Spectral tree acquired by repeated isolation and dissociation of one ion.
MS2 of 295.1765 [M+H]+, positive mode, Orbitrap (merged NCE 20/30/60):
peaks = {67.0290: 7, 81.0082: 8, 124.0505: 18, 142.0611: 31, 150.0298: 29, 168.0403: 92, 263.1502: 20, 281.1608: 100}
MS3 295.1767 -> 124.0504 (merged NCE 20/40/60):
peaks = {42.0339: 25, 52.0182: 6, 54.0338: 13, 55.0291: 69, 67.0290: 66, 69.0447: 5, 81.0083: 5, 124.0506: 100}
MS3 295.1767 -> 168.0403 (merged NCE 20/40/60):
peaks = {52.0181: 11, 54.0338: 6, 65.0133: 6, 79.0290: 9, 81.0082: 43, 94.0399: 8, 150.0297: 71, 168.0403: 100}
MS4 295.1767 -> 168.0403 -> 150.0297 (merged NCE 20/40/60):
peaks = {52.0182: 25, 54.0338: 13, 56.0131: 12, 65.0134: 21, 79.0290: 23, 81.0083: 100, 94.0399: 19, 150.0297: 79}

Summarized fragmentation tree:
C14H23N4O3+ -(C9H17NO2)-> C5H6N3O+
C14H23N4O3+ -(C8H17N)-> C6H6N3O3+ -(H2O)-> C6H4N3O2+
Question: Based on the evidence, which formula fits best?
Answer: C14H22N4O3
Question: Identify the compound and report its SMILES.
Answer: COC(=O)c1cc(NC(=O)NCC2(C(C)C)CC2)n(C)n1
Question: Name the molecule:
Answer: methyl 1-methyl-5-[({[1-(propan-2-yl)cyclopropyl]methyl}carbamoyl)amino]-1H-pyrazole-3-carboxylate
